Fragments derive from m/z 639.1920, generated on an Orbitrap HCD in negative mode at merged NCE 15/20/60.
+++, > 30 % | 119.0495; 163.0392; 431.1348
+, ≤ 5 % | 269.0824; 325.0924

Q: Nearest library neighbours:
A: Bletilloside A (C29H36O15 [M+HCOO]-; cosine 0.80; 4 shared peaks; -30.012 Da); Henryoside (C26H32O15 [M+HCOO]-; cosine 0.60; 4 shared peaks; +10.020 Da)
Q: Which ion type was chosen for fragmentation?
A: [M+HCOO]-
Q: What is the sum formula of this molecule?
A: C28H34O14
Q: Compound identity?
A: Shancigusin I
Q: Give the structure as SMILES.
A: c1cc(C=CC(=O)OCc2ccc(OC3OC(CO)C(O)C(O)C3O)cc2)ccc1OC1OC(CO)C(O)C(O)C1O
